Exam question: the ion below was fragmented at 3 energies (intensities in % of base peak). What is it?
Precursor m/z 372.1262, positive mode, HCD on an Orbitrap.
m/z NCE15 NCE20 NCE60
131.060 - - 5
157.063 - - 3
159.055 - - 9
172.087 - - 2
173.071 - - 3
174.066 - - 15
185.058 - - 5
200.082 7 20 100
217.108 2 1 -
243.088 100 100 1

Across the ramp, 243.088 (C12H11N4O2+) is the base peak at the low end and 200.082 (C11H10N3O+) at the high end.
{"adduct": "[M+H]+", "formula": "C18H15F2N5O2", "smiles": "O=C(NCCn1nc(-c2cccnc2)ccc1=O)Nc1ccc(F)cc1F"}
